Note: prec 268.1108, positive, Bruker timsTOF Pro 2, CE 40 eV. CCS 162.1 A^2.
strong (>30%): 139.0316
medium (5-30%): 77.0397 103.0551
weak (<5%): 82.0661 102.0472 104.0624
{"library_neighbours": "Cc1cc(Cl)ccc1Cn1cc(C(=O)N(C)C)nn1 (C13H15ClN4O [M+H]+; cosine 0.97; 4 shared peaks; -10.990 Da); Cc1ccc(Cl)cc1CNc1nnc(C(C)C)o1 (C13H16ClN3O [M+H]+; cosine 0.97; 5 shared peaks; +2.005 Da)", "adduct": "[M+H]+", "formula": "C14H18ClNO2", "fragments": "139.0316 C8H8Cl+, 103.0551 C8H7+, 77.0397 C6H5+", "diagnostic_ions": "77.0397 = phenyl", "name": "1-[(3-chloro-4-methylphenyl)methyl]piperidine-4-carboxylic acid", "smiles": "c1(Cl)cc(CN2CCC(C(=O)O)CC2)ccc1C"}
